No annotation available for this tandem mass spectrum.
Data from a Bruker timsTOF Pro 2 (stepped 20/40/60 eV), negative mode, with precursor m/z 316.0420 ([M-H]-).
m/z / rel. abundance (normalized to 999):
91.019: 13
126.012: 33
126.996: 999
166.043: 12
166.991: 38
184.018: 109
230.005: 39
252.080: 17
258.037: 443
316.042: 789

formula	C13H16ClNO4S
name	2-(4-chlorophenoxy)-N-(1,1-dioxo-1lambda6-thian-4-yl)acetamide
smiles	O=C(COc1ccc(Cl)cc1)NC1CCS(=O)(=O)CC1
